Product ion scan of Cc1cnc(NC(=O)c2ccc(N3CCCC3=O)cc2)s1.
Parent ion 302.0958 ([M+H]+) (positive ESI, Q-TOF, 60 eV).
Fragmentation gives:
77.039 9 C6H5+
79.055 6 C6H7+
91.055 12
92.051 22 C6H6N+
104.050 54 C7H6N+
105.060 40
115.055 21 C9H7+
117.059 53 C8H7N+
118.029 6 C7H4NO+
120.045 46 C7H6NO+
130.066 21 C9H8N+
131.073 22 C9H9N+
132.045 43 C8H6NO+
132.081 17 C9H10N+
160.076 100 C10H10NO+
188.072 72 C11H10NO2+
CCS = 173.0
